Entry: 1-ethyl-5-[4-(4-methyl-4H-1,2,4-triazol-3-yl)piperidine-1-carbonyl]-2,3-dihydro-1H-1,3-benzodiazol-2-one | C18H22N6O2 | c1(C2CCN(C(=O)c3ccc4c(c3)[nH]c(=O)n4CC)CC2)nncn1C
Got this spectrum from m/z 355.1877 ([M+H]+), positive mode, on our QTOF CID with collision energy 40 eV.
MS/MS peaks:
strong (>30%): 189.0668 [C10H9N2O2+]
medium (5-30%): 161.0353 [C8H5N2O2+] 161.0717 [C9H9N2O+]
weak (<5%): 133.0405 [C7H5N2O+]
